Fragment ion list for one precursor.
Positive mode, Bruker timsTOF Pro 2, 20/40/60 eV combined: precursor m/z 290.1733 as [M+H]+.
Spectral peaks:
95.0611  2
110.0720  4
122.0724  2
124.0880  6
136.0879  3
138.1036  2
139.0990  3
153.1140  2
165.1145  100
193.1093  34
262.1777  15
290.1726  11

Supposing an [M+H]+ ion, M works out to 290.1733 - 1.0073 = 289.1660 Da.
Taking C13H19N7O from the 14 candidates at 10 ppm (+3.2 ppm error, RDBE 8).
Main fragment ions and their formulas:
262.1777 C12H20N7+, loss of carbon monoxide (CO)
193.1093 C9H13N4O+, loss of C4H7N3
165.1145 C8H13N4+, loss of C5H7N3O
124.0880 C6H10N3+, loss of C7H10N4O
110.0720 C5H8N3+, loss of C8H12N4O
Output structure CCn1ncnc1CN1CCN(c2cnn(C)c2)C(=O)C1, formula C13H19N7O.
